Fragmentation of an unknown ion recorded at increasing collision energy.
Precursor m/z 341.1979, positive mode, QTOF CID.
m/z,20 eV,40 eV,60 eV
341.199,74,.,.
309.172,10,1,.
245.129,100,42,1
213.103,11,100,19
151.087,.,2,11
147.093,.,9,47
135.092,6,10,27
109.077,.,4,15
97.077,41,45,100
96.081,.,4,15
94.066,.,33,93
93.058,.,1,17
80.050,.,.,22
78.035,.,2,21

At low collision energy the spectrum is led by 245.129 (C14H17N2O2+); at high energy, 97.077 (C5H9N2+) takes over.
PRECURSOR_TYPE: [M+H]+. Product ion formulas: 245.129 C14H17N2O2+, 213.103 C13H13N2O+, 151.087 C8H11N2O+, 147.093 C9H11N2+, 135.092 C8H11N2+, 109.077 C6H9N2+, 97.077 C5H9N2+, 96.081 C6H10N+. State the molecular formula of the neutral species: C19H24N4O2. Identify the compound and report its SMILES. COC1CC(c2nc(C)c(C)[nH]2)N(CCOc2ccc(C#N)cc2)C1.
